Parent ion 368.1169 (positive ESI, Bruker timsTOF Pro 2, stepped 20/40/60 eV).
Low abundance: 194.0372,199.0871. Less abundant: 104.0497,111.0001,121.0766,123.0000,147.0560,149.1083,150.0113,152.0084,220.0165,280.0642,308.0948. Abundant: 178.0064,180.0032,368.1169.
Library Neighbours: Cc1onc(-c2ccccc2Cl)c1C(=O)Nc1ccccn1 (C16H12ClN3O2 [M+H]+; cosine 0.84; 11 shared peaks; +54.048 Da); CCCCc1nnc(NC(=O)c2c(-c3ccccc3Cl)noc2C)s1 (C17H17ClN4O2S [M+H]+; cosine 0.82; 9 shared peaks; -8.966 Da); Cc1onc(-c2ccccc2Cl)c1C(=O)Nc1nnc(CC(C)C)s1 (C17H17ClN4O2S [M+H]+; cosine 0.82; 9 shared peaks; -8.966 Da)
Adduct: [M+H]+
Formula: C20H18ClN3O2
Fragments: 280.0642 C16H11ClN3+, 178.0064 C9H5ClNO+, 150.0113 C8H5ClN+, 121.0766 C7H9N2+, 104.0497 C7H6N+
Rdbe: 13
Smiles: Cc1onc(-c2ccccc2Cl)c1C(=O)Nc1ccc(C2CCC2)cn1
Name: 3-(2-chlorophenyl)-N-(5-cyclobutylpyridin-2-yl)-5-methyl-1,2-oxazole-4-carboxamide
